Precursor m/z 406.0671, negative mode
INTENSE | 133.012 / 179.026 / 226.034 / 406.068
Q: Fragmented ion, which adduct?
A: [M-H]-
Q: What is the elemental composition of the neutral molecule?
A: C21H14FN3O3S
Q: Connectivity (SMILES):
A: NC(=O)c1cc(NC(=O)c2sc(-c3ccco3)nc2-c2ccccc2)ccc1F
Q: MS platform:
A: Bruker timsTOF Pro 2
Q: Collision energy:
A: 20 eV
Q: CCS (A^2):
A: 200.9
